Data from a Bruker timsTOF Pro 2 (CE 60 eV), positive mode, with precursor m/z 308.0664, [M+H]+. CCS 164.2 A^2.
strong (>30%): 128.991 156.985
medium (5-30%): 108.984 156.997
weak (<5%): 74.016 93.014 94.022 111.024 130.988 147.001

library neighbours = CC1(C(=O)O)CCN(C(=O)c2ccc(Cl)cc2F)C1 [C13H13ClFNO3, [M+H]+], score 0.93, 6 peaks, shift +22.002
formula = C13H13ClF3NO2
rdbe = 6
name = 1-(5-chloro-2-fluorobenzoyl)-4-(difluoromethyl)piperidin-4-ol
smiles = O=C(c1cc(Cl)ccc1F)N1CCC(O)(C(F)F)CC1
